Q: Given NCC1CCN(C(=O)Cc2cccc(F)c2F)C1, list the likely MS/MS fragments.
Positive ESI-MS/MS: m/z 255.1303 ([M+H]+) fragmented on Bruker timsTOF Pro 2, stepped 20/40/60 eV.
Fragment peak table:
**low abundance (≤ 5 %)** 84.0814 [C5H10N+],95.0297 [C6H4F+],126.0910 [C7H12NO+],142.0468 [C7H6F2N+]
**less abundant (5–30 %)** 69.0700 [C5H9+],187.0679
**abundant (> 30 %)** 98.0967 [C6H12N+],255.1307 [C13H17F2N2O+]
